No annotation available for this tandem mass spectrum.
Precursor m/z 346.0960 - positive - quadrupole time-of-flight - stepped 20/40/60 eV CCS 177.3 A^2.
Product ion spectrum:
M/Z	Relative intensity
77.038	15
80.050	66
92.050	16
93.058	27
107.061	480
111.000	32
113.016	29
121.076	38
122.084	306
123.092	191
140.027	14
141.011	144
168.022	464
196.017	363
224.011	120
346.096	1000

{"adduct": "[M+H]+", "formula": "C17H16ClN3O3", "groups": "amide; lactam; benzene ring; pyridine; aryl chloride", "smiles": "CN(Cc1ccncc1)C(=O)CN1C(=O)COc2ccc(Cl)cc21", "name": "2-(6-chloro-3-oxo-3,4-dihydro-2H-1,4-benzoxazin-4-yl)-N-methyl-N-[(pyridin-4-yl)methyl]acetamide"}
